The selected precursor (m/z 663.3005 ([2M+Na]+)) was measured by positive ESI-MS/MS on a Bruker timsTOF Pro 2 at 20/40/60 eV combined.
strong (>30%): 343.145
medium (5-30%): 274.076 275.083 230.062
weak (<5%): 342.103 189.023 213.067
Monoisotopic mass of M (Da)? 320.1558
m/z 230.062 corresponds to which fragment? C11H13NNaOS+
Which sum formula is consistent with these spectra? C17H24N2O2S
double_bond_equivalents: 7
Molecular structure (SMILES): CC(C)=CCSc1ccccc1C(=O)NCC(C)(C)C(N)=O
